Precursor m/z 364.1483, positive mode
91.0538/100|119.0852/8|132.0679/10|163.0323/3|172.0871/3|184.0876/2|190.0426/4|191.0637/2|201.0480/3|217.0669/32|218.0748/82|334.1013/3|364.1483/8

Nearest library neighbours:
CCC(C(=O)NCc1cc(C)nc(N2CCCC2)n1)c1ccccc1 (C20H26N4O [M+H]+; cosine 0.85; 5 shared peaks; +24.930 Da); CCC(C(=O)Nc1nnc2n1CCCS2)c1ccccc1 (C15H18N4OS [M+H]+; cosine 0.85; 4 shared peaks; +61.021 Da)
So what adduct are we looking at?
[M+H]+
Candidate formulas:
C11H26ClN3O8 (+0.5 ppm), C21H21N3OS (+1.4 ppm), C26H18FN (-3.6 ppm), C11H22FN9S2 (-3.7 ppm); 42 CHNOPSFCl formulas within 5 ppm
Provide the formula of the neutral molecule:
C21H21N3OS
Unsaturation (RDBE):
13
SMILES:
CCC(C(=O)Nc1cccc(-c2cn3c(n2)SCC3)c1)c1ccccc1
Instrument:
Orbitrap ID-X
Which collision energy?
NCE 60
